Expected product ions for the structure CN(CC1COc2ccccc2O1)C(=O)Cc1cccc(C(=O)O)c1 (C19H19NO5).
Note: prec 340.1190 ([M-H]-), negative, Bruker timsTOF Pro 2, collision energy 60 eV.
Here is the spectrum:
108.021:783[C6H4O2-] 109.029:999[C6H5O2-] 117.034:61[C8H5O-]
CCS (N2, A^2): 202.0
